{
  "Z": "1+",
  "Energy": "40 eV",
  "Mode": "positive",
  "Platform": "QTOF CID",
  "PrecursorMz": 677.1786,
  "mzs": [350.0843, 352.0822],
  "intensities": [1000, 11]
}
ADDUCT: [2M+Na]+
FORMULA: C15H18FNO4S
PRECURSOR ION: C30H36F2N2NaO8S2+
